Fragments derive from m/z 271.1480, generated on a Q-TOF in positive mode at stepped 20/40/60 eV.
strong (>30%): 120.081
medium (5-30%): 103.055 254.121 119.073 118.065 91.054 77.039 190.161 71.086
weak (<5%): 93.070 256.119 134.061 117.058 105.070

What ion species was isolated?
[M+H]+
Fingerprint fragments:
91.054 = benzyl/tropylium; 77.039 = phenyl
What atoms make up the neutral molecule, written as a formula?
C13H22N2O2S
Tentative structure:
CCC(C)CS(=O)(=O)NCC(N)c1ccccc1
What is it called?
N-(2-amino-2-phenylethyl)-2-methylbutane-1-sulfonamide
